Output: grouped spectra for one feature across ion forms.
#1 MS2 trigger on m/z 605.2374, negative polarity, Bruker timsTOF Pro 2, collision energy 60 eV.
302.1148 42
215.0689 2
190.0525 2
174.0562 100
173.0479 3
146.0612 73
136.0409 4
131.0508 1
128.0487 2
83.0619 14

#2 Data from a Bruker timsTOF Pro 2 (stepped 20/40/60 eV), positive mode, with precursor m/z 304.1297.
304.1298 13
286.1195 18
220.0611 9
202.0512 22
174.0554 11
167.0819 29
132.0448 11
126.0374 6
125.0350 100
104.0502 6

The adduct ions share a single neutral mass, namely 303.1223 from 605.2374 as [2M-H]-, 303.1224 from 304.1297 as [M+H]+.
{"formula": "C15H17N3O4", "fragments": "from the [2M-H]- precursor, 302.1148 C15H16N3O4-, 174.0562 C10H8NO2-, 146.0612 C9H8NO-, 136.0409 C7H6NO2-, 83.0619 C4H7N2-", "smiles": "CC(C)c1noc(CCC(=O)Nc2cccc(C(=O)O)c2)n1"}
